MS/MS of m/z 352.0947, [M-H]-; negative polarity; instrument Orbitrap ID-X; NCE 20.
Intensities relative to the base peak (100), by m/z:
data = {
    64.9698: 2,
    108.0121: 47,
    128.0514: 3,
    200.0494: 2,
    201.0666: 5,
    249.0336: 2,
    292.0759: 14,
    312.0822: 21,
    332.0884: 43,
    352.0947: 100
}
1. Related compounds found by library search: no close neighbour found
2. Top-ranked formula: C13H18F3N3O3S
3. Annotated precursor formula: C13H17F3N3O3S-
4. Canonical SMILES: CCC(CC(F)(F)F)C(=O)Nc1ccc(S(=O)(=O)N(C)C)cn1
